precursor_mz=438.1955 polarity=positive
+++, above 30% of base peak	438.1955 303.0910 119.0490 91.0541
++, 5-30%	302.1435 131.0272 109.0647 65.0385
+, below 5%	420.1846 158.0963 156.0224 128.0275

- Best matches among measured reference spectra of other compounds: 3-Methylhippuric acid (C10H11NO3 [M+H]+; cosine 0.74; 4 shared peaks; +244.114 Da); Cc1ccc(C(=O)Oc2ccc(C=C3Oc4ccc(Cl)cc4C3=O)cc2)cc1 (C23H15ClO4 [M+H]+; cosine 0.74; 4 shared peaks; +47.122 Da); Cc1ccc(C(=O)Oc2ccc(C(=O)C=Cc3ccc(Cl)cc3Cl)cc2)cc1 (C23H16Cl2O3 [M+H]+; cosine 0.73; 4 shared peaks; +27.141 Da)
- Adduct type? [M+H]+
- exact_mass_neutral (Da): 437.1885
- What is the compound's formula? C23H27N5O2S
- Count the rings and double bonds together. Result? 13
- Best-matching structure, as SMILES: CCc1cccc(C)c1NC(=O)CSc1nnc(CNC(=O)c2cccc(C)c2)n1C
- MS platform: Orbitrap ID-X, MSn scans merged into one pseudo-MS2
- CE: merged NCE 20/30/40/60
